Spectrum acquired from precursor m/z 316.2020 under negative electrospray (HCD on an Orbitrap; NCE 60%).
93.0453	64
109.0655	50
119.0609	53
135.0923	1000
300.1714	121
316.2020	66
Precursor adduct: [M-H]-
Exact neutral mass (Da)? 317.2103
Possible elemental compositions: C13H28ClN7 (-0.6 ppm), C8H25F2N9O2 (-2.1 ppm), C18H27N3O2 (-3.3 ppm); 6 CHNOPSFCl formulas within 5 ppm
Deduce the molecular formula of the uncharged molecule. C18H27N3O2
Best-matching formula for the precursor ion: C18H26N3O2-
Give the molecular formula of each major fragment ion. 300.1714 C17H22N3O2-, 135.0923 C8H11N2-, 119.0609 C7H7N2-, 109.0655 C7H9O-, 93.0453 C5H5N2-
What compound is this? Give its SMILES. CC(C)c1cncc(NC(=O)C2CCC(C(=O)N(C)C)CC2)c1
